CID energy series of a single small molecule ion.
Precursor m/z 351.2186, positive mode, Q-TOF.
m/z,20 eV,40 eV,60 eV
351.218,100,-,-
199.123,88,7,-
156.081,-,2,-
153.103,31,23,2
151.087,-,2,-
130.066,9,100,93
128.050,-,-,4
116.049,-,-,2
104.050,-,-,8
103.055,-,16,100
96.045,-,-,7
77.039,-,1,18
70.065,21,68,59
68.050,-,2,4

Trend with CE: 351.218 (C21H27N4O+) dominant early, 103.055 (C8H7+) dominant late.
Adduct	[M+H]+
Formula	C21H26N4O
Smiles	CN(C)Cc1cc(OC2CCN(C(C)c3ccc(C#N)cc3)C2)ccn1
